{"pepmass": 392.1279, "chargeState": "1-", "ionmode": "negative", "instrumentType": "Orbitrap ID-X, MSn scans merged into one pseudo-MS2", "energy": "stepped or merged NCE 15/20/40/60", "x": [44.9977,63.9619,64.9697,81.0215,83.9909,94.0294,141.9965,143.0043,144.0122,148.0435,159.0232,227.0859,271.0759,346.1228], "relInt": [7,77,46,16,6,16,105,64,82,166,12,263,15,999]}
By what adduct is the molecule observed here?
[M+HCOO]-
Elemental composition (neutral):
C17H21N3O3S
Assigned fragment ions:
346.1228 C17H20N3O3S-, 227.0859 C10H15N2O2S-, 148.0435 C5H10NO2S-, 144.0122 C5H6NO2S-, 143.0043 C5H5NO2S-, 141.9965 C5H4NO2S-, 64.9697 HO2S-, 63.9619 O2S-
What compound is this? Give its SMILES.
Cn1cc(S(=O)(=O)N2CCCCC2)cc1C(=O)Nc1ccccc1
Exam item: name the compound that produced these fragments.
1-METHYL-N-PHENYL-4-(PIPERIDINE-1-SULFONYL)-1H-PYRROLE-2-CARBOXAMIDE
